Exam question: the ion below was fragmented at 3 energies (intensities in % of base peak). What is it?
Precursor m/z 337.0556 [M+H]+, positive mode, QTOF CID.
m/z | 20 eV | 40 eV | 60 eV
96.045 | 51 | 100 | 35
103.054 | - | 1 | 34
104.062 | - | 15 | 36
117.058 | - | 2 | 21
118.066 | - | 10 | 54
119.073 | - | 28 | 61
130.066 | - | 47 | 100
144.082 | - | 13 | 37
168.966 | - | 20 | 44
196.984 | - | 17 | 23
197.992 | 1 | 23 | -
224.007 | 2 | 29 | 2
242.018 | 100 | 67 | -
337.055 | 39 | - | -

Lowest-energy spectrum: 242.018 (C10H13BrNO+) on top. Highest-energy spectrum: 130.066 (C9H8N+) on top.
Fragments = 242.018 C10H13BrNO+, 224.007 C10H11BrN+, 197.992 C8H9BrN+, 196.984 C8H8BrN+, 168.966 C7H6Br+, 144.082 C10H10N+, 130.066 C9H8N+, 104.062 C8H8+
Formula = C15H17BrN2O2
Smiles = c1(Br)cccc(C2CN(Cc3cnoc3C)CCO2)c1
